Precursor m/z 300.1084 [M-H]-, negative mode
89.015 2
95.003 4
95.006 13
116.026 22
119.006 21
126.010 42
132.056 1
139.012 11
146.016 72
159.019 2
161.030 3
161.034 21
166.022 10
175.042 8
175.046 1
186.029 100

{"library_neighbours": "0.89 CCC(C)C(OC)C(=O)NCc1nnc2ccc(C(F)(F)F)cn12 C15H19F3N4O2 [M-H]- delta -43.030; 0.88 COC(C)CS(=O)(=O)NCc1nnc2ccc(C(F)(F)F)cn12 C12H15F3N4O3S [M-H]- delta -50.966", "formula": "C12H14F3N5O", "fragments": "186.029 C7H3F3N3-, 175.042 C8H4FN4-, 166.022 C7H2F2N3-, 146.016 C7HFN3-, 116.026 C6H2N3-", "smiles": "CC(C)NC(=O)NCc1nnc2ccc(C(F)(F)F)cn12", "instrument": "Bruker timsTOF Pro 2", "collision_energy": "40 eV", "ccs": "162.6"}
